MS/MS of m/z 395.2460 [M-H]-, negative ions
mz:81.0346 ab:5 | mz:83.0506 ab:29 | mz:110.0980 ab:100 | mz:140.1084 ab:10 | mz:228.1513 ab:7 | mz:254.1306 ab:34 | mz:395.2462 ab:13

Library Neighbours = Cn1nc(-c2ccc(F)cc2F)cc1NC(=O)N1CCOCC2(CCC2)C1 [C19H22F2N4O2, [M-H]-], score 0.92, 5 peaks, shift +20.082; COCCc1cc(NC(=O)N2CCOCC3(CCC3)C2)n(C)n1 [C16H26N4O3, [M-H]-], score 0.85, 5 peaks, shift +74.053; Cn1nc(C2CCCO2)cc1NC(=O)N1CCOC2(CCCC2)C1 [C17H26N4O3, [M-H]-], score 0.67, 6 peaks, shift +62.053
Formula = C23H32N4O2
Fragments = 254.1306 C15H16N3O-, 110.0980 C7H12N-, 83.0506 C5H7O-
Smiles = CC(C)(C)c1ccc(Cn2nccc2NC(=O)N2CCOCC3(CCC3)C2)cc1
Instrument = Bruker timsTOF Pro 2
Collision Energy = 40 eV
Ccs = 205.0
